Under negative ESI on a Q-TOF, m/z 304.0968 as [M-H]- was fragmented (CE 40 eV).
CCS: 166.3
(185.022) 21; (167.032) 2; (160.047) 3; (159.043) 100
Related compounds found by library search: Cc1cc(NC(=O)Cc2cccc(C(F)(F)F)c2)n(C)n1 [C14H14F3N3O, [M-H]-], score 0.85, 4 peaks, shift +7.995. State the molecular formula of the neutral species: C14H15F4NO2. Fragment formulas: 185.022 C9H4F3O-; 159.043 C8H6F3-. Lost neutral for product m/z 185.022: C5H10FNO. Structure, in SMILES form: O=C(Cc1cccc(C(F)(F)F)c1)N1CC(F)CC1CO.
